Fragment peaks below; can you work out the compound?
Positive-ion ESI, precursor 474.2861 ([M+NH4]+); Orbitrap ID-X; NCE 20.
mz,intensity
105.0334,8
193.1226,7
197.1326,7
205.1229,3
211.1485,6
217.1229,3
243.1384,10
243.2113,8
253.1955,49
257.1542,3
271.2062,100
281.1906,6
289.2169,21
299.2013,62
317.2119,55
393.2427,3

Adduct [M+NH4]+ -> M = 474.2861 - 18.0338 = 456.2523 Da
Mass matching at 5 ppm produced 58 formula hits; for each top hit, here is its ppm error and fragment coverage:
C15H31F3N10O3 -2.2 ppm, 94%
C27H36O6 +2.4 ppm, 99%
C25H33FN4O3 -3.1 ppm, 100%
Coverage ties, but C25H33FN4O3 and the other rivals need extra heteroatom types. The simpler C27H36O6 is right (+2.4 ppm; RDBE 10).
Peak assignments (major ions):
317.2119 C20H29O3+, loss of C7H11NO3
299.2013 C20H27O2+, loss of C7H13NO4
289.2169 C19H29O2+, loss of C8H11NO4
271.2062 C19H27O+, loss of C8H13NO5
253.1955 C19H25+, loss of C8H15NO6
The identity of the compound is C=C1C(O)C(OC(=O)c2ccccc2)C2C(C)(C(=O)O)CCCC2(C)C1CCC(C)=CCO, formula C27H36O6.
Which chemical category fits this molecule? Lipids and lipid-like molecules > Prenol lipids > Diterpenoids
